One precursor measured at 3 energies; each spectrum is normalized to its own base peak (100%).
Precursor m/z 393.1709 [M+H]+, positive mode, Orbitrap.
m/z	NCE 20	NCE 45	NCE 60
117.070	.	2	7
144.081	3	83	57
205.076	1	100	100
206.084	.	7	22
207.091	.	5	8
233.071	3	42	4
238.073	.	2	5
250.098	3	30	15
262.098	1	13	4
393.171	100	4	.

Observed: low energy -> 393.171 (C25H21N4O+) base peak; high energy -> 205.076 (C14H9N2+) base peak.
Interpreted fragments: 262.098 C16H12N3O+; 250.098 C15H12N3O+; 233.071 C15H9N2O+; 206.084 C14H10N2+; 205.076 C14H9N2+; 144.081 C10H10N+
Which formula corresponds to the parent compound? C25H20N4O
Give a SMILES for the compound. c12ccccc1c(CCNC(=O)c1cc(-c3ccccn3)nc3ccccc13)c[nH]2
